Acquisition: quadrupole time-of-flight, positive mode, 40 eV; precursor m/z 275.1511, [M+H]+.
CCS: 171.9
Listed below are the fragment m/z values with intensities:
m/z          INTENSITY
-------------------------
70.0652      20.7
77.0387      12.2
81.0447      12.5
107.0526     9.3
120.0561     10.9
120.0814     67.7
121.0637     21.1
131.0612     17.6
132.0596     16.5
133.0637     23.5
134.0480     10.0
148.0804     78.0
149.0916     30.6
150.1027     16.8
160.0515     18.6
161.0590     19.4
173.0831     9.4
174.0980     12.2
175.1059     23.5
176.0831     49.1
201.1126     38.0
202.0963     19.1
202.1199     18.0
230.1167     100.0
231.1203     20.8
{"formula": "C14H18N4O2", "smiles": "C#CC(COC)NC(=O)c1ccc(N2CCCC2)nn1"}
